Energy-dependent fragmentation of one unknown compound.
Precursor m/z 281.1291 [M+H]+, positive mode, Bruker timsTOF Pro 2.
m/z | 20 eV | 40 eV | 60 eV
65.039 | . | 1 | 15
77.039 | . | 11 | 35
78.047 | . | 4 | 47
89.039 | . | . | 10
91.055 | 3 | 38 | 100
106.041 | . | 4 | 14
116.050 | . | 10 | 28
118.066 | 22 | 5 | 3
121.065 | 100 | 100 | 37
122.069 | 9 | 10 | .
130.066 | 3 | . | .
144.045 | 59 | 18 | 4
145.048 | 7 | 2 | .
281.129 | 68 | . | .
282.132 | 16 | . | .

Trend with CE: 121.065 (C8H9O+) dominant early, 91.055 (C7H7+) dominant late.
Exercise: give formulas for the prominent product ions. 144.045 C9H6NO+; 121.065 C8H9O+; 118.066 C8H8N+; 116.050 C8H6N+; 106.041 C7H6O+; 91.055 C7H7+; 89.039 C7H5+; 78.047 C6H6+
Suggest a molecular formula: C17H16N2O2
Enter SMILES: COc1cccc(CNC(=O)c2ccc3cc[nH]c3c2)c1
